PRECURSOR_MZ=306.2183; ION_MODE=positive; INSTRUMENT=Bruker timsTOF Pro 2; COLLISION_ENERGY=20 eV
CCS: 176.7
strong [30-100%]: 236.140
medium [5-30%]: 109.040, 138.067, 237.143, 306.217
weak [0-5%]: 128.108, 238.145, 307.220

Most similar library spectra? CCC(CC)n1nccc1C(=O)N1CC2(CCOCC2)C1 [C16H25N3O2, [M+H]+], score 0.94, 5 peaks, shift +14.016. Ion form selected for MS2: [M+H]+. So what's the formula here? C17H27N3O2. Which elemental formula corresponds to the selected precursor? C17H28N3O2+. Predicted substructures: amide; pyrazole. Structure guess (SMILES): CCC(CC)n1nc(C)cc1C(=O)N1CC(C2CCOC2)C1.
